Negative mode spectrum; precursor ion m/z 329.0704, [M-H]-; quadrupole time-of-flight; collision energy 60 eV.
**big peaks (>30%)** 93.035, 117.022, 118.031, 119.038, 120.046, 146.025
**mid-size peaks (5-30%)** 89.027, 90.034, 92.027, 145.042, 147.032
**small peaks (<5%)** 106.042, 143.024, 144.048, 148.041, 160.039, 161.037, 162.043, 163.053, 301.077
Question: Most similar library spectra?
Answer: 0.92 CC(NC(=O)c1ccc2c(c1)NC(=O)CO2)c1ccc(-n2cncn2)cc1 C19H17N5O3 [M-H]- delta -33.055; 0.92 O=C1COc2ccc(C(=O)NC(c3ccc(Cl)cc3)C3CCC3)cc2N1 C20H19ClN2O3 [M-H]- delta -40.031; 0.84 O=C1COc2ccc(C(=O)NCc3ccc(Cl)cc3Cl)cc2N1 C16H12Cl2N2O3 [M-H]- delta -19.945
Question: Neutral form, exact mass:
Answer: 330.0771
Question: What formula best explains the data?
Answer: C17H15ClN2O3
Question: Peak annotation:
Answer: 120.046 C7H6NO-, 118.031 C7H4NO-, 93.035 C6H5O-
Question: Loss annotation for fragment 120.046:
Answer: C10H8ClNO2
Question: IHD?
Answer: 11
Question: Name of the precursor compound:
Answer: N-[1-(3-chlorophenyl)ethyl]-3-oxo-3,4-dihydro-2H-1,4-benzoxazine-6-carboxamide
Question: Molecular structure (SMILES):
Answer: CC(NC(=O)c1ccc2c(c1)NC(=O)CO2)c1cccc(Cl)c1
